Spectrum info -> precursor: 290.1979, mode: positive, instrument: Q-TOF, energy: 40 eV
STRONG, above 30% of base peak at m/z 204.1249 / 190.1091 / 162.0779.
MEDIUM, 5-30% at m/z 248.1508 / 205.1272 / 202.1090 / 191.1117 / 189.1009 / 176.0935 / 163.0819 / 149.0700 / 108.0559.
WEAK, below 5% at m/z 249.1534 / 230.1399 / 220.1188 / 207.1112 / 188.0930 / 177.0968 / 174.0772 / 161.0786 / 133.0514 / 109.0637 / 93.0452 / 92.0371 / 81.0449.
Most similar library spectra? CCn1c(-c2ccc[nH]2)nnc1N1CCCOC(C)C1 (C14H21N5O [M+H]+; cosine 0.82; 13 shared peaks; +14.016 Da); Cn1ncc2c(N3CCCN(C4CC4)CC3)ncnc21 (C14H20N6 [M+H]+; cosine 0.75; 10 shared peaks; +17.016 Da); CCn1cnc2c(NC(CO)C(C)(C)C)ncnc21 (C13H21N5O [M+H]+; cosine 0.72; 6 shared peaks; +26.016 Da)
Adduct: [M+H]+
Which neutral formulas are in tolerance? C15H23N5O (+1.3 ppm), C12H24FN5O2 (-2.7 ppm), C10H23F4N5 (+5.8 ppm), C14H27NO5 (+5.9 ppm); 7 CHNOPSFCl formulas within 10 ppm
Formula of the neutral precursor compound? C15H23N5O
Neutral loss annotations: C3H6 (propene) to 248.1508
Deduced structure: CC1CN(c2nnc(-c3ccc[nH]3)n2C(C)C)CCCO1
Best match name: 2-methyl-4-[4-(propan-2-yl)-5-(1H-pyrrol-2-yl)-4H-1,2,4-triazol-3-yl]-1,4-oxazepane
